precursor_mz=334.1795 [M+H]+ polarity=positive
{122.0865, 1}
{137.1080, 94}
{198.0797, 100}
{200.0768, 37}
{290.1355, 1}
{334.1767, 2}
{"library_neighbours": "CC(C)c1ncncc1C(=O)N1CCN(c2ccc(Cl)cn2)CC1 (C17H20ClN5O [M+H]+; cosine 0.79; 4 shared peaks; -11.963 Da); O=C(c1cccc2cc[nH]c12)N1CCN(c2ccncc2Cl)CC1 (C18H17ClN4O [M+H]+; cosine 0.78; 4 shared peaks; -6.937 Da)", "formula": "C17H24ClN5", "rdbe": "8", "groups": "secondary amine, pyridine, pyrrolidine, pyrazole, aryl chloride", "smiles": "CC(C)(C)c1n[nH]cc1CNC1CCN(c2ncccc2Cl)C1", "name": "N-[(3-tert-butyl-1H-pyrazol-4-yl)methyl]-1-(3-chloropyridin-2-yl)pyrrolidin-3-amine", "instrument": "Bruker timsTOF Pro 2", "collision_energy": "20 eV", "ccs": "179.9"}
